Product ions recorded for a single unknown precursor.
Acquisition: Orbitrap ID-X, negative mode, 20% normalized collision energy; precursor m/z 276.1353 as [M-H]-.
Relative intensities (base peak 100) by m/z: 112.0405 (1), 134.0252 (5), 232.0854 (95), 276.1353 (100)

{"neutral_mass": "277.1426", "precursor_ion": "C14H18N3O3-", "fragments": "232.0854 C12H12N2O3-; 134.0252 C7H4NO2-", "formula": "C14H19N3O3", "rdbe": "7", "groups": "amide; lactam; primary amine; benzene ring", "smiles": "NCCOc1ccc(NC(=O)C2CCC(=O)NC2)cc1"}
